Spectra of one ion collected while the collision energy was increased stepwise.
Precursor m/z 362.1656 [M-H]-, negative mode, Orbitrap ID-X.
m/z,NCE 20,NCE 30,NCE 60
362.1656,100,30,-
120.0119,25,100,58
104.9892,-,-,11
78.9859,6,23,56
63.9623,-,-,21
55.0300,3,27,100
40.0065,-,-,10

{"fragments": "120.0119 C3H6NO2S-, 104.9892 C2H3NO2S-, 78.9859 CH3O2S-, 63.9623 O2S-", "formula": "C17H25N5O2S", "smiles": "Cc1ccc(C2CCN(c3nnc(C(C)NS(C)(=O)=O)n3C)C2)cc1", "name": "N-(1-{4-methyl-5-[3-(4-methylphenyl)pyrrolidin-1-yl]-4H-1,2,4-triazol-3-yl}ethyl)methanesulfonamide"}
